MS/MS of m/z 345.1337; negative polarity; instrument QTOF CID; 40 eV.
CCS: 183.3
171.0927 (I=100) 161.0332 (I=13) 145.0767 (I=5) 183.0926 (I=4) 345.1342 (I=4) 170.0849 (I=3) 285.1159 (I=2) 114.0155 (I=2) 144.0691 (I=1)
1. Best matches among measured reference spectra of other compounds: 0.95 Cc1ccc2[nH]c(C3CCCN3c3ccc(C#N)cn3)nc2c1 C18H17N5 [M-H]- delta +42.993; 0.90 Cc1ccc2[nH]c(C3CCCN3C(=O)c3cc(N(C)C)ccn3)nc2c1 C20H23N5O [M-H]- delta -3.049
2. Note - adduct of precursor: [M-H]-
3. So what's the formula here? C18H17F3N4
4. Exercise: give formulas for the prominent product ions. 171.0927 C11H11N2-, 161.0332 C6H4F3N2-, 145.0767 C9H9N2-
5. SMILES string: Cc1ccc2[nH]c(C3CCCN3c3ccc(C(F)(F)F)cn3)nc2c1
